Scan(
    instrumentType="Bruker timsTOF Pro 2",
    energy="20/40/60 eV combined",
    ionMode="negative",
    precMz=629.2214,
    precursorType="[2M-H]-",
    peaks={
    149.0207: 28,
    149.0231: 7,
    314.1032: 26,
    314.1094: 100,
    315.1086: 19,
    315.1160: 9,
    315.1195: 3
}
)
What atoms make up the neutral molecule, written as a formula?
C15H17N5OS
Fragment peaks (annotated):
314.1094 C15H16N5OS-
